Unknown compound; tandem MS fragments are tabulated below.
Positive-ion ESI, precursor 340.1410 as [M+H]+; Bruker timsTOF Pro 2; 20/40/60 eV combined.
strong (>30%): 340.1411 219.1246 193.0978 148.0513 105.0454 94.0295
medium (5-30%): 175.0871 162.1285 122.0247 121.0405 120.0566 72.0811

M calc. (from [M+H]+): 340.1410 - 1.0073 = 339.1337 Da
Against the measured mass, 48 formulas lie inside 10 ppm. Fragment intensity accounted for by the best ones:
C14H18FN5O4 -1.6 ppm, 100%
C17H17N5O3 +1.7 ppm, 100%
C15H22N3O4P -3.2 ppm, 100%
C16H22ClN3O3 -3.7 ppm, 100%
Rather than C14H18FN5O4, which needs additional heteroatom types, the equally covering C17H17N5O3 is selected (+1.7 ppm, RDBE 12).
Peak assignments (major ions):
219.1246 C11H15N4O+, loss of C6H3NO2
193.0978 C10H13N2O2+, loss of C7H5N3O
148.0513 C7H6N3O+, loss of C10H12N2O2
122.0247 C6H4NO2+, loss of C11H14N4O
105.0454 C6H5N2+, loss of C11H13N3O3
94.0295 C5H4NO+, loss of C12H14N4O2
72.0811 C4H10N+, loss of C13H8N4O3
Cleaved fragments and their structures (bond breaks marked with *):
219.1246 *NC(c1nc(-c2cccnc2)no1)C(C)C
193.0978 *C(NC(=O)c1ncccc1O)C(C)C
148.0513 *c1nc(-c2cccnc2)no1
122.0247 *C(=O)c1ncccc1O
Everything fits CC(C)C(NC(=O)c1ncccc1O)c1nc(-c2cccnc2)no1, a C17H17N5O3 molecule.
